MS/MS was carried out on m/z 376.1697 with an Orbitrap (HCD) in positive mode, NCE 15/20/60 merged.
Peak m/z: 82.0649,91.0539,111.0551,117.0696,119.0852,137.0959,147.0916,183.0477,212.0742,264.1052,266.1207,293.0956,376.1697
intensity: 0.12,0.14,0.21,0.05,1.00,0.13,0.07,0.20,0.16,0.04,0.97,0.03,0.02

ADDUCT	[M+H]+
FORMULA	C19H25N3O3S
SMILES	c1c(C)cc(C)c(S(=O)(=O)N2CCC(Oc3ncc(C)cn3)CC2)c1C
